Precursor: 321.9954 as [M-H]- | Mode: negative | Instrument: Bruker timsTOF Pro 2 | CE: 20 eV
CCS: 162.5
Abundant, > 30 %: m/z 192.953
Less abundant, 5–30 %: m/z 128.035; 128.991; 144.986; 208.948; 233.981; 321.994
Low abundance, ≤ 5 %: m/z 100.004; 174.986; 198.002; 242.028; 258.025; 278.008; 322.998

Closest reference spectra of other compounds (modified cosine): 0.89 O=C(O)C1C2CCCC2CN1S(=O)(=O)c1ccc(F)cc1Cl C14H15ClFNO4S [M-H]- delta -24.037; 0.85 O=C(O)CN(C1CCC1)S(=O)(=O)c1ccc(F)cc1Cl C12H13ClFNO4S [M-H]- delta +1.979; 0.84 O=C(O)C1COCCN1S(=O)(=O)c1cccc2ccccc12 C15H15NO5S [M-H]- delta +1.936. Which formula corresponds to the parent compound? C11H11ClFNO5S. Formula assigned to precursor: C11H10ClFNO5S-. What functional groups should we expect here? carboxylic acid, sulfonamide, benzene ring, morpholine, aryl fluoride, aryl chloride. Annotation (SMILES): O=C(O)C1COCCN1S(=O)(=O)c1ccc(F)cc1Cl.
